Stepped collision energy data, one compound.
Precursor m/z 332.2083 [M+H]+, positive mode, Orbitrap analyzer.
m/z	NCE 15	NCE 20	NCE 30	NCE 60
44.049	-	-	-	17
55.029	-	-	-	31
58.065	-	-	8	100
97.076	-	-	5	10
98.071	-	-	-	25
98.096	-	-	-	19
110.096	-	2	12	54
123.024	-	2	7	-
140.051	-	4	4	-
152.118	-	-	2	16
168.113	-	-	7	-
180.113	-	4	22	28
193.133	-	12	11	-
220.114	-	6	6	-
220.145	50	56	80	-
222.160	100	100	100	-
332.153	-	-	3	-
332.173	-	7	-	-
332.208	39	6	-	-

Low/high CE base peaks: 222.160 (C12H20N3O+) / 58.065 (C3H8N+).
FRAGMENTS	222.160 C12H20N3O+, 180.113 C9H14N3O+, 152.118 C8H14N3+, 110.096 C7H12N+, 98.096 C6H12N+, 98.071 C4H8N3+, 97.076 C5H9N2+, 58.065 C3H8N+
FORMULA	C17H25N5O2
SMILES	Cc1cnc(OCC2CCCN(Cc3nc(C(C)C)no3)C2)nc1
